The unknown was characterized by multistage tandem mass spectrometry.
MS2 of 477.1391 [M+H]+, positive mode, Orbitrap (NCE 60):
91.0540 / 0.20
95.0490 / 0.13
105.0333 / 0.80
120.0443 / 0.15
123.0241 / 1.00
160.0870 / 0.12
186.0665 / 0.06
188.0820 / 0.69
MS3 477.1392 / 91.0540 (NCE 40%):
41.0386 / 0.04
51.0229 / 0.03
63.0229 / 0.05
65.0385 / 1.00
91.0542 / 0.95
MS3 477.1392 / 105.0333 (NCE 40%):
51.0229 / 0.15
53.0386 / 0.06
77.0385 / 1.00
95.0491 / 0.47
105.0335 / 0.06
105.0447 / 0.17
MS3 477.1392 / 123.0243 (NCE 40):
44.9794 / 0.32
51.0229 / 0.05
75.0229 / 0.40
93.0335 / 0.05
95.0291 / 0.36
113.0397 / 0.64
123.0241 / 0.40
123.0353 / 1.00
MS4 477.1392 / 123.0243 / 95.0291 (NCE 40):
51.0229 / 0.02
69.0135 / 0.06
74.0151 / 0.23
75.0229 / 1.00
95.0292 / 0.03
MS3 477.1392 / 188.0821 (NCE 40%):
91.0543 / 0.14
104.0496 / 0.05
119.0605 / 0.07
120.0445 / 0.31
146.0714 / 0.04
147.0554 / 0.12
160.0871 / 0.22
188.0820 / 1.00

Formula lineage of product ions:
C25H22FN4O3S+, minus C18H15FN4O3S gives C7H7+
C25H22FN4O3S+, minus C18H17FN4O2S gives C7H5O+
C25H22FN4O3S+, minus C18H18N4O2S gives C7H4FO+, minus CO gives C6H4F+
C25H22FN4O3S+, minus C15H12FNO2S gives C10H10N3O+
FORMULA: C25H21FN4O3S
SMILES: COc1ccccc1-n1c(CNC(=O)c2ccccc2F)nnc1SCC(=O)c1ccccc1
